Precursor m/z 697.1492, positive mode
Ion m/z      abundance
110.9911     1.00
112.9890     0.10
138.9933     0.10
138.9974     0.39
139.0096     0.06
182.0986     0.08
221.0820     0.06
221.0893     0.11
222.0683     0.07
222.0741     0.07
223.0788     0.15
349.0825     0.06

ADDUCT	[2M+H]+
FORMULA	C17H17ClN2O2S
SMILES	O=C(NC1CCN(C(=O)c2cccc(Cl)c2)CC1)c1ccsc1
INSTRUMENT	Bruker timsTOF Pro 2
COLLISION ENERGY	60 eV
CCS	265.0
